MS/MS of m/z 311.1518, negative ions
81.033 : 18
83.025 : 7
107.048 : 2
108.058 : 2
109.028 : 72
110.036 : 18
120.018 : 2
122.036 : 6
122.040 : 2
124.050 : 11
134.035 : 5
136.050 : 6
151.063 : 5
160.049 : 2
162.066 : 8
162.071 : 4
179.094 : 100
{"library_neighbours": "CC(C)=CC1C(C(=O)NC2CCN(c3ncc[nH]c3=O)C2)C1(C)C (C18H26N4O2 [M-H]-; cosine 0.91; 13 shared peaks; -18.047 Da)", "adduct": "[M-H]-", "neutral_mass": "312.1586", "formula": "C17H20N4O2", "fragments": "179.094 C8H11N4O-, 162.066 C8H8N3O-, 124.050 C5H6N3O-, 110.036 C4H4N3O-, 81.033 C5H5O-", "groups": "amide; benzene ring; pyrrolidine", "smiles": "Cc1ccc(CC(=O)NC2CCN(c3ncc[nH]c3=O)C2)cc1", "instrument": "Bruker timsTOF Pro 2", "collision_energy": "60 eV", "ccs": "173.9"}
